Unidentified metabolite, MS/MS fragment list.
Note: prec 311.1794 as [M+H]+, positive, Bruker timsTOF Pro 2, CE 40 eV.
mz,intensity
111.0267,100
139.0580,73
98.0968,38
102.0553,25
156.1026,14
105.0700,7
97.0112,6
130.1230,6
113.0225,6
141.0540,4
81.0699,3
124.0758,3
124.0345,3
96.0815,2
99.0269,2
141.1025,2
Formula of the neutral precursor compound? C16H26N2O2S
Deduced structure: CCC(NC(=O)N1CCCC(OC)CC1)c1csc(C)c1
